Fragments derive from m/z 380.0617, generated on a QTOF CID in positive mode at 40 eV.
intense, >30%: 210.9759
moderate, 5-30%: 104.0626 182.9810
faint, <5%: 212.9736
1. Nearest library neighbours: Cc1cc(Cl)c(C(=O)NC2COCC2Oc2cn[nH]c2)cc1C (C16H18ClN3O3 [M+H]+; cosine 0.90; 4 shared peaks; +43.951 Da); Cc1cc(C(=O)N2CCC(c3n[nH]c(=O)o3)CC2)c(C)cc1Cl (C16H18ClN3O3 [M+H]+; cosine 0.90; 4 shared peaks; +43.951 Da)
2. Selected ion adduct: [M+H]+
3. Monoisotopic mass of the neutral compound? 379.0532
4. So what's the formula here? C16H18BrN3O3
5. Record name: (3R,5R)-1-(2-bromo-3,5-dimethylbenzoyl)-5-(3-methyl-1,2,4-oxadiazol-5-yl)pyrrolidin-3-ol
6. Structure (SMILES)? c1(C2CC(O)CN2C(=O)c2cc(C)cc(C)c2Br)nc(C)no1
